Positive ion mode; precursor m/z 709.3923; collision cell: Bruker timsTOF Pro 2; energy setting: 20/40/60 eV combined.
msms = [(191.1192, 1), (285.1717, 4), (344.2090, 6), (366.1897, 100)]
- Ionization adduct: [2M+Na]+
- Deduce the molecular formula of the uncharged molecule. C18H25N5O2
- So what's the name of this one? 3-[(3-methylphenyl)({[(1,3,5-trimethyl-1H-pyrazol-4-yl)carbamoyl]methyl})amino]propanamide
- Structure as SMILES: Cc1cccc(N(CCC(N)=O)CC(=O)Nc2c(C)nn(C)c2C)c1
